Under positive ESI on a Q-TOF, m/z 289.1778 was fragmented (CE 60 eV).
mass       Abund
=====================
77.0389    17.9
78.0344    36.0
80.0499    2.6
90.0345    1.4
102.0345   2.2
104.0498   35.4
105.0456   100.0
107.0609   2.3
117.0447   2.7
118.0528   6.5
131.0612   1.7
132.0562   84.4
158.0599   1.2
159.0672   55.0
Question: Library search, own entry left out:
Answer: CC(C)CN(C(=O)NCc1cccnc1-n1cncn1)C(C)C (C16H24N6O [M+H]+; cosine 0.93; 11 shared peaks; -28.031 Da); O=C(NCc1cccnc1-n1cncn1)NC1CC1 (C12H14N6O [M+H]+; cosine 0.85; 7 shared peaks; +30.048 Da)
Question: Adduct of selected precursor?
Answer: [M+H]+
Question: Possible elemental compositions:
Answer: C14H20N6O (+2.3 ppm), C19H22F2 (+5.4 ppm), C16H29ClS (+9.3 ppm); 15 CHNOPSFCl formulas within 10 ppm
Question: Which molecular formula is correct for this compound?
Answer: C14H20N6O
Question: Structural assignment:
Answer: n1cncn1-c1ncccc1CNC(=O)NC(C)C(C)C
